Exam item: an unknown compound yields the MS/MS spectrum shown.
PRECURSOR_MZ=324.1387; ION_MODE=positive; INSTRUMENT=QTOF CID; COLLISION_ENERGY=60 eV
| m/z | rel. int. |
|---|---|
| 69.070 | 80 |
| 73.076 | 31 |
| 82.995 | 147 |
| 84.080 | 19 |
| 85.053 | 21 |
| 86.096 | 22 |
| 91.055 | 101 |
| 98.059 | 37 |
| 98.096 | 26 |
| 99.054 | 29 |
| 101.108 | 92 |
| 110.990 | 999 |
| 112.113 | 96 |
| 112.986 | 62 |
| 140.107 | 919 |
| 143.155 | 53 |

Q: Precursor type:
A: [M+H]+
Q: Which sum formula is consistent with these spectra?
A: C15H21N3O3S
Q: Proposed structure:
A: N(CC(=O)NCCN1CCCCCC1=O)C(=O)c1ccsc1
